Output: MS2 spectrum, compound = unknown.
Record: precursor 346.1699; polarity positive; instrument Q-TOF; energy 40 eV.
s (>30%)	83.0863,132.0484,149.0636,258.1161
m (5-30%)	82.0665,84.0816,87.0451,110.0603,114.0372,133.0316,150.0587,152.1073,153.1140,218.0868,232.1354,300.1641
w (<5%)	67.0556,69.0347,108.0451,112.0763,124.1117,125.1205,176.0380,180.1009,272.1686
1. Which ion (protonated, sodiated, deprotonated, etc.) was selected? [M+H]+
2. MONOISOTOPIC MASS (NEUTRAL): 345.1610
3. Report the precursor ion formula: C16H28NO5S+
4. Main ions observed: 258.1161 C12H20NO3S+; 152.1073 C9H14NO+; 150.0587 C5H12NO2S+; 149.0636 C6H13O2S+; 132.0484 C5H10NOS+; 87.0451 C4H7O2+; 84.0816 C5H10N+; 83.0863 C6H11+
5. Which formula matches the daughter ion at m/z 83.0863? C6H11+
6. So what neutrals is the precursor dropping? C4H8O2 (C4H8O2) to 258.1161
7. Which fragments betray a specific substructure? 84.0816 = tetrahydropyridinium (piperidine type)
8. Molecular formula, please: C16H27NO5S
9. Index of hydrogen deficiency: 4
10. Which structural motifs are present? carboxylic acid, amide, piperidine
11. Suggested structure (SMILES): CC(C)(C(=O)O)C(=O)N1CCC(S(=O)(=O)C2CCCCC2)CC1
